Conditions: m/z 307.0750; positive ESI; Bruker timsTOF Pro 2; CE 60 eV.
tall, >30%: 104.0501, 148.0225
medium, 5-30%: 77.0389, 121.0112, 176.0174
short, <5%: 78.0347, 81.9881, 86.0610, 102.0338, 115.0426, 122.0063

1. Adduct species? [M+H]+
2. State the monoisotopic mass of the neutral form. 306.0674
3. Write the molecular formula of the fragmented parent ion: C14H15N2O4S+
4. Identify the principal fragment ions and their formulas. 176.0174 C9H6NOS+; 148.0225 C8H6NS+; 78.0347 C5H4N+
5. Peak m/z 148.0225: C8H6NS+
6. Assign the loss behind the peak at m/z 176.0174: C5H9NO3
7. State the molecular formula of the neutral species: C14H14N2O4S
8. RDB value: 9
9. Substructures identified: carboxylic acid; amide; morpholine; thiophene
10. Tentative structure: O=C(O)C1CN(C(=O)c2sccc2-n2cccc2)CCO1
